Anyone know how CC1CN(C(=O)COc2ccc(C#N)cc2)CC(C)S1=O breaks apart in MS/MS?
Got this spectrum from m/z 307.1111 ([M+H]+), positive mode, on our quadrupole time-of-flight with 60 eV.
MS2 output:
strong (>30%): 102.035
medium (5-30%): 73.012 75.024 76.019 88.022 104.050 130.040 147.069
Collision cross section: 176.3
